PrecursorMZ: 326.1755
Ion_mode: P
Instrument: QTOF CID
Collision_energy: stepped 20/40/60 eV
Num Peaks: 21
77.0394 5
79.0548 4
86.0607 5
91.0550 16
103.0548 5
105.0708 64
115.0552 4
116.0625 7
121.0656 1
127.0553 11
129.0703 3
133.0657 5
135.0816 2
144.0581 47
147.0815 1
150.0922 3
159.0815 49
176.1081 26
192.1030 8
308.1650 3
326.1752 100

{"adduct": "[M+H]+", "formula": "C20H23NO3", "smiles": "COc1cccc(C2CC(O)CN2C(=O)CCc2ccccc2)c1"}
